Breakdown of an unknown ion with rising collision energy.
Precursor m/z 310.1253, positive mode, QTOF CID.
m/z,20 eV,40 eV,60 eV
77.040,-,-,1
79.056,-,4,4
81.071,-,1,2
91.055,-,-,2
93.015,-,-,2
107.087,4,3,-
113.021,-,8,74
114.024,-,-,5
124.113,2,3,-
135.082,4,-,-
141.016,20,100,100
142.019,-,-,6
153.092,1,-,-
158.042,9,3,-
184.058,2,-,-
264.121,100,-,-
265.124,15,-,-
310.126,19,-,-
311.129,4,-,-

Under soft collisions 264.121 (C15H16F2NO+) leads; under hard collisions 141.016 (C7H3F2O+) leads.
Precursor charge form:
[M+H]+
Which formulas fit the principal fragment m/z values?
264.121 C15H16F2NO+, 141.016 C7H3F2O+, 113.021 C6H3F2+
What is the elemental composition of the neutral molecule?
C16H17F2NO3
Translate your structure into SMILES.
C1CCCC2C1CC(C(=O)O)N2C(=O)c1cccc(F)c1F
